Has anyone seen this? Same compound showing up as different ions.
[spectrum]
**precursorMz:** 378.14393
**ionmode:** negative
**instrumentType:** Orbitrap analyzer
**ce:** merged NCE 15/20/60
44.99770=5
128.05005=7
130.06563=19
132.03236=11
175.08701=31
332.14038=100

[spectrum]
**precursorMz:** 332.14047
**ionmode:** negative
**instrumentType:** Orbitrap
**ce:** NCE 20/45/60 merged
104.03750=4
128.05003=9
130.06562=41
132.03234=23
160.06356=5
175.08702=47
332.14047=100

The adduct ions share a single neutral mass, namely 333.1457 from 378.14393 as [M+HCOO]-, 333.1477 from 332.14047 as [M-H]-.
{"formula": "C20H19N3O2", "fragments": "from the [M+HCOO]- precursor, 332.14038 C20H18N3O2-, 175.08701 C10H11N2O-, 132.03236 C7H4N2O-, 130.06563 C9H8N-, 128.05005 C9H6N-", "smiles": "CC(C)c1nc2cc(NC(=O)Cc3c[nH]c4ccccc34)ccc2o1"}
